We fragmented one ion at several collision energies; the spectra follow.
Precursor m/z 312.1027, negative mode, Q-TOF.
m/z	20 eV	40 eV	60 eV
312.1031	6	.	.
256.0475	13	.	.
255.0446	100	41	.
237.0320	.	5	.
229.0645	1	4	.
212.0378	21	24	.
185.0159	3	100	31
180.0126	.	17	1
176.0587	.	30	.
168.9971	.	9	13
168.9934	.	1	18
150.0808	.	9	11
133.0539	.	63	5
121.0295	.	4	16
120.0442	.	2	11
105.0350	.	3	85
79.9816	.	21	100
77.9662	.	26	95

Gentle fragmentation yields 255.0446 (C10H11N2O4S-) as the main ion, while stronger fragmentation makes 79.9816 (H2NO2S-) the main ion.
Adduct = [M-H]-
Fragments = 255.0446 C10H11N2O4S-, 212.0378 C9H10NO3S-, 180.0126 C8H6NO2S-, 168.9971 C7H5O3S-, 105.0350 C7H5O-, 79.9816 H2NO2S-, 77.9662 NO2S-
Formula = C13H19N3O4S
Smiles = C=CCNC(=O)NCCc1ccc(OC)c(S(N)(=O)=O)c1
